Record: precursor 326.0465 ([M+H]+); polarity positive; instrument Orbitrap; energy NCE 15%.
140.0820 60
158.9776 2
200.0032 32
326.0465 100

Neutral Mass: 325.0385
Candidate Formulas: C7H12ClF4N5OS (+1.5 ppm), C6H12F4N5O2PS (+2.1 ppm), C14H13Cl2N3O2 (+2.3 ppm), C9H18ClF2NO3S2 (+2.3 ppm); 43 CHNOPSFCl formulas within 5 ppm
Formula: C14H13Cl2N3O2
Fragments: 200.0032 C9H8Cl2N+; 140.0820 C6H10N3O+
Smiles: C(=O)(Cc1c(Cl)cccc1Cl)N(C)c1ncc(OC)cn1
